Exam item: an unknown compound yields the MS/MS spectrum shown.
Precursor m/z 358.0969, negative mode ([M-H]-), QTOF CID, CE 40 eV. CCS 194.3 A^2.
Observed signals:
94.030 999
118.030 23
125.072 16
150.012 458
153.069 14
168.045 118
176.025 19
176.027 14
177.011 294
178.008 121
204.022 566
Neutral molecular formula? C18H18ClN3O3. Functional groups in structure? amide, lactam, benzene ring, pyridine, aryl chloride. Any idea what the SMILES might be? O=C(NCC1CCCC(=O)N1)c1ccc(Oc2ccncc2)c(Cl)c1.
